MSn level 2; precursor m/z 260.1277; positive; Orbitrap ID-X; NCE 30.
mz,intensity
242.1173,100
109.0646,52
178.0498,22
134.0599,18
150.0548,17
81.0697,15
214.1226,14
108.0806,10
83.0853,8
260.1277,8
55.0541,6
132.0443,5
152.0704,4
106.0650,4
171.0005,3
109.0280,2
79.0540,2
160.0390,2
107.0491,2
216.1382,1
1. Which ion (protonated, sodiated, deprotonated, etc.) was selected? [M+H]+
2. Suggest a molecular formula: C15H17NO3
3. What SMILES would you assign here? Cc1ccc(NC(=O)C2C3CCCC32)cc1C(=O)O
